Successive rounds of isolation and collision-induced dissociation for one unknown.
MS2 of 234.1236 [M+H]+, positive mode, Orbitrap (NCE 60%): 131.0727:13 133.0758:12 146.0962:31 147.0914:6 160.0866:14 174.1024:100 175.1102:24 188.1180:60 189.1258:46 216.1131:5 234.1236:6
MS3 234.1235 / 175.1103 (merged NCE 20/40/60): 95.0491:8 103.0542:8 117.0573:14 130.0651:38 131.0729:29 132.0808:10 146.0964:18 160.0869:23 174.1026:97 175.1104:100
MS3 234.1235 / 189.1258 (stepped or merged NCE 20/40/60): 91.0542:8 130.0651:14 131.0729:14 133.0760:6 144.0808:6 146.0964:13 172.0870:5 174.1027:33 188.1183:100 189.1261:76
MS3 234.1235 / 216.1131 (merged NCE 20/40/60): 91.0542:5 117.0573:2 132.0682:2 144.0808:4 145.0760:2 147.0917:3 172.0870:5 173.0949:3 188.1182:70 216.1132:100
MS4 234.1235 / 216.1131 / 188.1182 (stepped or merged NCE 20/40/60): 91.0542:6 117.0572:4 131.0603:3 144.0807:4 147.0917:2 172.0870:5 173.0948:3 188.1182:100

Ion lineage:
C12H16N3O2+, minus C2H3O2 gives C10H13N3+
C12H16N3O2+, minus CHO2 gives C11H15N3+
C12H16N3O2+, minus H2O gives C12H14N3O+, minus CO gives C11H14N3+
- Molecular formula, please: C12H15N3O2
- Structure, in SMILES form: Cc1nc2c(c(C)nn2C)c(C)c1CC(=O)O
